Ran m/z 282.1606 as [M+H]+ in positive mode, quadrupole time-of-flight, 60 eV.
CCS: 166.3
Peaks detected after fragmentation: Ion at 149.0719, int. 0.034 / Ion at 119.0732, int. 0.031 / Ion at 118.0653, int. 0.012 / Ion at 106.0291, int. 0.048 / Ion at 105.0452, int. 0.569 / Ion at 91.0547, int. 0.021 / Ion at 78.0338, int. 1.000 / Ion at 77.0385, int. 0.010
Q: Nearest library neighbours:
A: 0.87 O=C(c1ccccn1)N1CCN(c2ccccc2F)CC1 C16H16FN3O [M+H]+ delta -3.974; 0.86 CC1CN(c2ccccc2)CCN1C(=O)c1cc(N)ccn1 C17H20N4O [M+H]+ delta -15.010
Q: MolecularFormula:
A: C17H19N3O
Q: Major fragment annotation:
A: 149.0719 C8H9N2O+, 119.0732 C8H9N+, 106.0291 C6H4NO+, 105.0452 C6H5N2+, 78.0338 C5H4N+
Q: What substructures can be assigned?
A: amide, tertiary amine, benzene ring, pyridine, piperazine
Q: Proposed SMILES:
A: CN1CCN(C(=O)c2ccccn2)C(c2ccccc2)C1
